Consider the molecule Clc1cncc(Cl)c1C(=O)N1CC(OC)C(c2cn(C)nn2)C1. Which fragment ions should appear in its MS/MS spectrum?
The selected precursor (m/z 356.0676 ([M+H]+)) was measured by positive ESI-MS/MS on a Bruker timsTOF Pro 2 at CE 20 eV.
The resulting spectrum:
m/z & Relative & label \\
356.0679 & 100 & C14H16Cl2N5O2+ \\
173.9513 & 22 & C6H2Cl2NO+ \\
122.0845 & 20 & C7H10N2+ \\
324.0410 & 16 & C13H12Cl2N5O+ \\
281.0118 & 16 &  \\
126.0919 & 12 &  \\
296.0352 & 11 &  \\
107.0612 & 8 & C6H7N2+ \\
297.0200 & 5 &  \\
124.0762 & 4 &  \\
94.0659 & 3 &  \\
186.9820 & 2 & C7H5Cl2N2+ \\
255.0082 & 2 & C11H9Cl2N2O+ \\
CCS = 173.8
